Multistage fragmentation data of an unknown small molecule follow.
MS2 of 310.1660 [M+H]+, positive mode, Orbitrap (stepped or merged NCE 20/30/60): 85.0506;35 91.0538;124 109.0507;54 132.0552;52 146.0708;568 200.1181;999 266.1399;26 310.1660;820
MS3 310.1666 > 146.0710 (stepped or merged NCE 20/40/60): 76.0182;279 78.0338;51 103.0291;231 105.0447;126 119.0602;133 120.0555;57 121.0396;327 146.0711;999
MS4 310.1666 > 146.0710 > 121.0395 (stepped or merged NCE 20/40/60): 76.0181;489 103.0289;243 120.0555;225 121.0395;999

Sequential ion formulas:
C17H20N5O+ -(C9H12N2O)-> C8H8N3+
Formula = C17H19N5O
Smiles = Cc1cnc(OCC2CCCN(c3ccc(C#N)cn3)C2)nc1
